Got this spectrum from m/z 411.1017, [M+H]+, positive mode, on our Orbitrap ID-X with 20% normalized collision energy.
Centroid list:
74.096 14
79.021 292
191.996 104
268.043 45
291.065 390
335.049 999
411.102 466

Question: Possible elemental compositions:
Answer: C12H27ClN2O7S2 (-1.0 ppm), C21H18N2O5S (+1.9 ppm), C14H13ClF2N10O (+3.4 ppm); 120 CHNOPSFCl formulas within 5 ppm
Question: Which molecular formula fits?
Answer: C21H18N2O5S
Question: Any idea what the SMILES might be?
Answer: COCCOC(=O)C1=C(N)Oc2c(c(=O)sc3ccccc23)C1c1cccnc1
